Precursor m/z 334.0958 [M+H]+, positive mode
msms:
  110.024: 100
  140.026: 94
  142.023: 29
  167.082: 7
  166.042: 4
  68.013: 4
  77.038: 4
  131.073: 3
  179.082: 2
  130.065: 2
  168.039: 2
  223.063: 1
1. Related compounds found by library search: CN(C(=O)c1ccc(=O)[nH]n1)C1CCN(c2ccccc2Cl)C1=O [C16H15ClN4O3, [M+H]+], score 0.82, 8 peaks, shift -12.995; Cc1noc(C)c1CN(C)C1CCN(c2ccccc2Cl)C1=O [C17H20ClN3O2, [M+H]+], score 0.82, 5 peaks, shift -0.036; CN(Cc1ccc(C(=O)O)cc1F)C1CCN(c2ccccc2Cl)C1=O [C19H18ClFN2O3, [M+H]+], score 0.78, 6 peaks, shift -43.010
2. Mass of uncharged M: 333.0880
3. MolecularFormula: C16H16ClN3O3
4. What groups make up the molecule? amide; lactam; benzene ring; aryl chloride
5. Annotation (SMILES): Cc1ocnc1C(=O)N(C)C1CCN(c2ccccc2Cl)C1=O
6. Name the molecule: N-[1-(2-chlorophenyl)-2-oxopyrrolidin-3-yl]-N,5-dimethyl-1,3-oxazole-4-carboxamide
7. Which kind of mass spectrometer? Bruker timsTOF Pro 2
8. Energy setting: 40 eV
9. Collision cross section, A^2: 172.3
